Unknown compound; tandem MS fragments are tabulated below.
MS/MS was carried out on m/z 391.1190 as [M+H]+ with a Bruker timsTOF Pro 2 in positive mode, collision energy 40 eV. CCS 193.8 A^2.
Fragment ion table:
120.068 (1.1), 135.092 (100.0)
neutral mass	390.1110
precursor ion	C16H19N6O4S+
fragments	135.092 C8H11N2+
formula	C16H18N6O4S
rdbe	11
groups	sulfonamide; pyridine; imidazole; pyrimidine
smiles	CN(Cc1cn2c(n1)CCCC2)S(=O)(=O)c1cnc2[nH]c(=O)[nH]c(=O)c2c1
